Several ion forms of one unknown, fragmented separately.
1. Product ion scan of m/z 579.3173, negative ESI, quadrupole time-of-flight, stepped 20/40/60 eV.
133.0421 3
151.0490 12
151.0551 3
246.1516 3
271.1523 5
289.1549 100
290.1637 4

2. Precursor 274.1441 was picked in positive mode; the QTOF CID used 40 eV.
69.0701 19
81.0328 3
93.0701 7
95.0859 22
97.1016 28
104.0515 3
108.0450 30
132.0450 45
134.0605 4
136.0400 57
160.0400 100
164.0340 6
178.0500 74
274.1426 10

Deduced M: 290.1623 from 579.3173 as [2M-H]-; 290.1634 from 274.1441 as [M+H-NH3]+.
Q: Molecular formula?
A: C16H22N2O3
Q: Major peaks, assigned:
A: from the [M+H-NH3]+ precursor, 178.0500 C9H8NO3+; 160.0400 C9H6NO2+; 136.0400 C7H6NO2+; 132.0450 C8H6NO+; 108.0450 C6H6NO+
Q: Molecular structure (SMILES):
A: CC1CCCCC1CC(=O)Nc1ccc(O)cc1C(N)=O
Q: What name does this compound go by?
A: 5-hydroxy-2-[2-(2-methylcyclohexyl)acetamido]benzamide
